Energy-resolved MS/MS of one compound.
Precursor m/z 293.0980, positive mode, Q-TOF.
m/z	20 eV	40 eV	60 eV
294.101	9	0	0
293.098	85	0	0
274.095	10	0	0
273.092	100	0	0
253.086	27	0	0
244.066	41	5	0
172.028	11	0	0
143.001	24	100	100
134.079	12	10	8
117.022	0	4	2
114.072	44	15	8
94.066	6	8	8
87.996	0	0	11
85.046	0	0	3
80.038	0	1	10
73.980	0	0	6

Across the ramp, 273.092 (C11H15ClFN4O+) is the base peak at the low end and 143.001 (C5H4ClN2O+) at the high end.
ADDUCT	[M+H]+
FRAGMENTS	273.092 C11H15ClFN4O+; 253.086 C11H14ClN4O+; 244.066 C10H12ClFN3O+; 172.028 C6H7ClN3O+; 143.001 C5H4ClN2O+; 134.079 C6H10F2N+; 114.072 C6H9FN+
FORMULA	C11H15ClF2N4O
SMILES	Cn1ncc(Cl)c1C(=O)NCC1CCNCC1(F)F
